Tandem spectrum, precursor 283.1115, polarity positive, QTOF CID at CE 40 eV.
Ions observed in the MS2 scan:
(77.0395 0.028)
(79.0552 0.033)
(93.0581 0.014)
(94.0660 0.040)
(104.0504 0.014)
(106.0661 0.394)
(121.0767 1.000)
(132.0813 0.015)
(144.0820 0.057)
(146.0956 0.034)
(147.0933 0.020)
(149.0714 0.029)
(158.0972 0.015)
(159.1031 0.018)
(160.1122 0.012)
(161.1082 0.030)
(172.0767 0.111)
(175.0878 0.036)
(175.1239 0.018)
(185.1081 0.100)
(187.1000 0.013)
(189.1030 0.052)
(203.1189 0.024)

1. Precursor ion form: [M+H]+
2. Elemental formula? C13H18N2O3S
3. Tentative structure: Cc1cccnc1CNC(=O)C1(S(C)(=O)=O)CCC1
4. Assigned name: 1-methanesulfonyl-N-[(3-methylpyridin-2-yl)methyl]cyclobutane-1-carboxamide
